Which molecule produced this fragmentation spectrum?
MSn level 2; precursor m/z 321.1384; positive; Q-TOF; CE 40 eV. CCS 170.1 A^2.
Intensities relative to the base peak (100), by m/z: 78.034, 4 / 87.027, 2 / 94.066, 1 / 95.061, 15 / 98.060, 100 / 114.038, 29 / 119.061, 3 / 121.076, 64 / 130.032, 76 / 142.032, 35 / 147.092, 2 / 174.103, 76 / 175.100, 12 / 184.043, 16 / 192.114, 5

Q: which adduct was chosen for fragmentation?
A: [M+H]+
Q: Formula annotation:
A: C15H20N4O2S
Q: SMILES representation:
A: C(CNc1ccccn1)NC(=O)CCn1c(C)c(C)sc1=O
